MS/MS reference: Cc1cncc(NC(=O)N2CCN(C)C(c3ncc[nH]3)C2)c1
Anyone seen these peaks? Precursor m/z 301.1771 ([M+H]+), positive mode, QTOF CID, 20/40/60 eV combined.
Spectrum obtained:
- 135.056	100 <C7H7N2O+>
- 167.130	36 <C8H15N4+>
- 99.092	36 <C5H11N2+>
- 84.069	5 <C4H8N2+>
- 97.077	4 <C5H9N2+>
- 107.061	3 <C6H7N2+>
- 119.025	2 <C6H3N2O+>
- 80.050	2 <C5H6N+>
CCS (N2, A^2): 171.4
